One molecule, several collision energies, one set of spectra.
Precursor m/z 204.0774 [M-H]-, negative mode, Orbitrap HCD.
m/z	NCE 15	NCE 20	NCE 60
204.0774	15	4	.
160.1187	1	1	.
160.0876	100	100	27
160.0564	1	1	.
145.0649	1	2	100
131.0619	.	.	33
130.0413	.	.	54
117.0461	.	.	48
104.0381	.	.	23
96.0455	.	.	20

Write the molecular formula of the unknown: C10H11N3O2. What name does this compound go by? 1,3,6-trimethyl-1H-pyrazolo[3,4-b]pyridine-4-carboxylic acid. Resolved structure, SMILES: Cc1cc(C(=O)O)c2c(C)nn(C)c2n1.
